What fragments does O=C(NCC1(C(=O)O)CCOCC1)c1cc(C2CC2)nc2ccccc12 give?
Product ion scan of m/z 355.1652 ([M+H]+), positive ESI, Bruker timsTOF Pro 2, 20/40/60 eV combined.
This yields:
strong (>30%): 169.0892 355.1674
medium (5-30%): 168.0816 225.1033
weak (<5%): 154.0660 167.0733
